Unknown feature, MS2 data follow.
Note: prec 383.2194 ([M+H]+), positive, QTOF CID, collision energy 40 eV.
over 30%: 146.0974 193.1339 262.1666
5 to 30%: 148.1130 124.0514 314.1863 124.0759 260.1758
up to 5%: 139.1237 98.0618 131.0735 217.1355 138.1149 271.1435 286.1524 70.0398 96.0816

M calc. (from [M+H]+): 383.2194 - 1.0073 = 382.2121 Da
55 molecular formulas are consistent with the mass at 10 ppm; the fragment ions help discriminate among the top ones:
C20H26N6O2 +1.0 ppm, 97%
C17H27FN6O3 -1.9 ppm, 93%
C20H34N2OS2 +2.3 ppm, 90%
C15H27ClN10 +3.3 ppm, 90%
C19H30N2O6 +4.5 ppm, 93%
Selected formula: C20H26N6O2 (error +1.0 ppm, RDBE 11).
Fragment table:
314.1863 C18H24N3O2+, loss of C2H3N3
262.1666 C13H20N5O+, loss of C7H7NO
260.1758 C15H22N3O+, loss of C5H5N3O
193.1339 C11H17N2O+, loss of C9H10N4O
148.1130 C10H14N+, loss of C10H13N5O2
146.0974 C10H12N+, loss of C10H15N5O2
139.1237 C8H15N2+, loss of C12H12N4O2
124.0759 C7H10NO+, loss of C13H17N5O
124.0514 C5H6N3O+, loss of C15H21N3O
For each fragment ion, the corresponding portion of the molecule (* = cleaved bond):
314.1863 *CCC(=O)N1CCN(C2CCCN(c3ccccc3)C2=O)CC1
262.1666 *CCCC(*)N1CCN(C(=O)CCn2cncn2)CC1
260.1758 *N1CCN(C2CCCN(c3ccccc3)C2=O)CC1
124.0514 *C(=O)CCn1cncn1
Output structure n1cnn(CCC(=O)N2CCN(C3CCCN(c4ccccc4)C3=O)CC2)c1, formula C20H26N6O2.
